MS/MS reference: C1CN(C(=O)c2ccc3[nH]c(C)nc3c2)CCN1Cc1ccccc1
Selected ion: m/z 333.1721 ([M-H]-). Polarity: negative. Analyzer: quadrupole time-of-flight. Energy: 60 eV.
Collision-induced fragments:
**moderate, 5-30%** 115.030 [C7H3N2-]
**major, above 30% of base peak** 198.067 [C11H8N3O-] / 241.110 [C13H13N4O-] / 130.054 [C8H6N2-] / 186.068 [C10H8N3O-] / 199.076 [C11H9N3O-] / 144.069 [C9H8N2-] / 184.052 [C10H6N3O-]
